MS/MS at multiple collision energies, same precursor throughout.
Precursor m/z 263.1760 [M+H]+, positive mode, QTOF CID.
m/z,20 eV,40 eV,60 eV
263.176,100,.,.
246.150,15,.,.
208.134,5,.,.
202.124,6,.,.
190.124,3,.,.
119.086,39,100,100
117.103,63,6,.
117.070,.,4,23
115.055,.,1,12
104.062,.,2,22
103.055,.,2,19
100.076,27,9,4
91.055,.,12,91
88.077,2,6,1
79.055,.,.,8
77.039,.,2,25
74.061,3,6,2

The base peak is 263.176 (C15H23N2O2+) when the collision energy is low and 119.086 (C9H11+) when it is high.
Q: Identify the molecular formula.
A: C15H22N2O2
Q: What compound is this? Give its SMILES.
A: Cc1ccc(C)c(CC(=O)N2CCOC(CN)C2)c1
